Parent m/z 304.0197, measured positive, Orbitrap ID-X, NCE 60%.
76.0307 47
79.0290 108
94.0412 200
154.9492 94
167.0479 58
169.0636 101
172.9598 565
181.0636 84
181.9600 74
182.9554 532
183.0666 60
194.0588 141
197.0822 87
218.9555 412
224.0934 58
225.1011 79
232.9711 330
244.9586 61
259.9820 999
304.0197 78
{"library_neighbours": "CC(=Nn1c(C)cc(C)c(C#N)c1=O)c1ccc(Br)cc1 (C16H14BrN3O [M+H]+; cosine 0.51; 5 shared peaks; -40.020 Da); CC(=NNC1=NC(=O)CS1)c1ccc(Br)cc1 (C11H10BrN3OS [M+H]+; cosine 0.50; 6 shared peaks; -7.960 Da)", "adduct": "[M+H]+", "formula": "C12H10BrN5", "fragments": "225.1011 C12H11N5+; 224.0934 C12H10N5+; 197.0822 C11H9N4+; 194.0588 C11H6N4+; 154.9492 C6H4Br+; 76.0307 C6H4+", "rdbe": "10", "groups": "benzene ring; pyrazole; pyrimidine; aryl bromide", "smiles": "CNc1ncnc2c1cnn2-c1cccc(Br)c1"}
